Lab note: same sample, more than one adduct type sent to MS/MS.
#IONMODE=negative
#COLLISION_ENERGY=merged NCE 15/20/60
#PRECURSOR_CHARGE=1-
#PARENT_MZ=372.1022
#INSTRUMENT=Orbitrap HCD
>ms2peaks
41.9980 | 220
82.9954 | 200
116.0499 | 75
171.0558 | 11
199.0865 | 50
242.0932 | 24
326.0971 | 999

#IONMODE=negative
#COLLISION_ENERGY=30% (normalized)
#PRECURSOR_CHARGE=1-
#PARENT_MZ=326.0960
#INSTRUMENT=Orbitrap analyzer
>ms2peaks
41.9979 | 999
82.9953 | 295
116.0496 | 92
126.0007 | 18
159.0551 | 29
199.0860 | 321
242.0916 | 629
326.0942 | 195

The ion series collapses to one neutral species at 327.1040 from 372.1022 as [M+HCOO]-; 327.1033 from 326.0960 as [M-H]-.
Question: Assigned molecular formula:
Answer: C17H17N3O2S
Question: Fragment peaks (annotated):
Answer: from the [M-H]- precursor, 242.0916 C13H12N3O2-; 199.0860 C12H11N2O-; 116.0496 C8H6N-; 82.9953 C4H3S-; 41.9979 CNO-
Question: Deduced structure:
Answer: C(CCNC(=O)c1cccs1)NC(=O)c1cc2ccccc2[nH]1
